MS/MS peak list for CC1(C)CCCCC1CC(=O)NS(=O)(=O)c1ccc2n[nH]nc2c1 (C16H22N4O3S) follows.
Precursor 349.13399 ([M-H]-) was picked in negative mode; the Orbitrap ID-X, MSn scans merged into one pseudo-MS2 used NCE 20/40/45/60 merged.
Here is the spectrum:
ABUNDANT [>30%]: 118.04101 [C6H4N3-] 349.13398 [C16H21N4O3S-]. LESS ABUNDANT [5-30%]: 50.00352 [C3N-] 90.03496. LOW ABUNDANCE [<5%]: 197.01389 [C6H5N4O2S-].
